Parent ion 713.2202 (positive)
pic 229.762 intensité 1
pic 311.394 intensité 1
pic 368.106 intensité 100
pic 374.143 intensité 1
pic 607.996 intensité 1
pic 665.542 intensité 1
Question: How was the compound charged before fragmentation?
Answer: [2M+Na]+
Question: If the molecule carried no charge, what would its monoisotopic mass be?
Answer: 345.1147
Question: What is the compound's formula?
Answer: C17H19N3O3S
Question: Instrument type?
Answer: Bruker timsTOF Pro 2
Question: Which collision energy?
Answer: 20 eV
Question: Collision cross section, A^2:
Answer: 262.7
